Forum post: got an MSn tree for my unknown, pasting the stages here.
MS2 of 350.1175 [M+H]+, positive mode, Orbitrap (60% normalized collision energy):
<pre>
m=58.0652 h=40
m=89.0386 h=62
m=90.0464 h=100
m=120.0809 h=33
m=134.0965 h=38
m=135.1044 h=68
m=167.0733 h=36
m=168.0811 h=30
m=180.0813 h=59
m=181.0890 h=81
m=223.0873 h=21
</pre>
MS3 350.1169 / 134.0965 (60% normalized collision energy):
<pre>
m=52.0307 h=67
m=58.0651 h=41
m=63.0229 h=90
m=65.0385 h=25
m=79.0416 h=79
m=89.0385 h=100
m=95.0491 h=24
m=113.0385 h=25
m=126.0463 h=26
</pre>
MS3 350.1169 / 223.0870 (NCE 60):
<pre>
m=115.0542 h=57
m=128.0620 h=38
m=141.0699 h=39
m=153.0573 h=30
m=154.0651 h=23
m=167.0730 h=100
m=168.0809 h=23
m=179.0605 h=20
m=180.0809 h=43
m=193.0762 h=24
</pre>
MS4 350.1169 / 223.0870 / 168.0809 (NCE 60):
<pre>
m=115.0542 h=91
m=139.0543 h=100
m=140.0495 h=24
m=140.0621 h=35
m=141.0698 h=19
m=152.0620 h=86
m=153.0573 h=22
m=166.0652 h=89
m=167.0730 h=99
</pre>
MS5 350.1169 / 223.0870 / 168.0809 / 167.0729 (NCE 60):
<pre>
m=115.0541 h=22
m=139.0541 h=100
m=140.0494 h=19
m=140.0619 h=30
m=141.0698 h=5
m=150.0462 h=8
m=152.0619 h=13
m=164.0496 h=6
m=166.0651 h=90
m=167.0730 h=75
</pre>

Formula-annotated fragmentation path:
C16H20N3O4S+, minus C7H8N2O4S gives C9H12N+
Formula: C16H19N3O4S
Class: Benzenesulfonamides
Smiles: CN(C)Cc1ccc(S(=O)(=O)n2ccc(C=CC(=O)NO)c2)cc1
Name: Resminostat
